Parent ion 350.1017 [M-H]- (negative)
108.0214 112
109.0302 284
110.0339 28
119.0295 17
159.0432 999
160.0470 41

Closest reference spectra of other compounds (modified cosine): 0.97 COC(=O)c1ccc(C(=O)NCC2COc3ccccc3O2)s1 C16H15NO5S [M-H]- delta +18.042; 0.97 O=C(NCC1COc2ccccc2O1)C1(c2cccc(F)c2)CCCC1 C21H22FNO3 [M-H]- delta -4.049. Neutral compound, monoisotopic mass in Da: 351.1082. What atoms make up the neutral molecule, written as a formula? C18H16F3NO3. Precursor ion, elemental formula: C18H15F3NO3-. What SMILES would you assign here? C1(CNC(=O)Cc2cccc(C(F)(F)F)c2)COc2ccccc2O1. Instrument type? Bruker timsTOF Pro 2. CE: 60 eV. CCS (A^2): 183.2.
